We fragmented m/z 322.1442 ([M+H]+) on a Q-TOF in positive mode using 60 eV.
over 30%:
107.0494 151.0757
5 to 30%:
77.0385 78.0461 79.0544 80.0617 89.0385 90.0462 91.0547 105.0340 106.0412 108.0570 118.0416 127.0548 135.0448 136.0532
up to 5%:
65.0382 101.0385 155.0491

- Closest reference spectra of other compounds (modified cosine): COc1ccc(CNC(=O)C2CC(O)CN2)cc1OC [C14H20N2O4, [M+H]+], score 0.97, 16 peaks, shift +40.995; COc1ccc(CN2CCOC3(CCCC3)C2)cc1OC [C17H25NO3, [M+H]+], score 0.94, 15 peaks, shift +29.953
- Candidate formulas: C20H19NO3 (+1.3 ppm), C8H19F4N7S (+3.3 ppm), C10H20FN7O2S (-4.4 ppm); 39 CHNOPSFCl formulas within 10 ppm
- Assigned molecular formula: C20H19NO3
- Identify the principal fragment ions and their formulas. 151.0757 C9H11O2+, 135.0448 C8H7O2+, 127.0548 C10H7+, 108.0570 C7H8O+, 107.0494 C7H7O+
- Hallmark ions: 107.0494 = hydroxybenzyl, 105.0340 = benzoyl, 91.0547 = benzyl/tropylium, 77.0385 = phenyl
- Proposed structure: COc1ccc(CNC(=O)c2ccc3ccccc3c2)cc1OC
- Library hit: N-[(3,4-dimethoxyphenyl)methyl]naphthalene-2-carboxamide
